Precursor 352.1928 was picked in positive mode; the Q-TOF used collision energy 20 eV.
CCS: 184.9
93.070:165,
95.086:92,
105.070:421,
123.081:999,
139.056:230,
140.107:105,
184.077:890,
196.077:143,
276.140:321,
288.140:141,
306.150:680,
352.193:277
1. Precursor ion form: [M+H]+
2. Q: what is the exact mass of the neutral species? 351.1846
3. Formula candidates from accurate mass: C16H27F2NO5 (-0.6 ppm), C19H26FNO4 (+2.7 ppm), C16H26N5O2P (+8.9 ppm), C16H28ClF2N3O (-9.6 ppm); 35 CHNOPSFCl formulas within 10 ppm
4. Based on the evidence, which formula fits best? C19H26FNO4
5. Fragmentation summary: 306.150 C17H21FNO3+, 288.140 C17H19FNO2+, 276.140 C16H19FNO2+, 196.077 C10H11FNO2+, 184.077 C9H11FNO2+, 139.056 C8H8FO+, 123.081 C8H11O+, 105.070 C8H9+
6. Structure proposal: CCOC1CC(NC(=O)COc2cc(C)ccc2F)C12CCOCC2
7. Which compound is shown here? N-[(1R,3R)-3-ethoxy-7-oxaspiro[3.5]nonan-1-yl]-2-(2-fluoro-5-methylphenoxy)acetamide
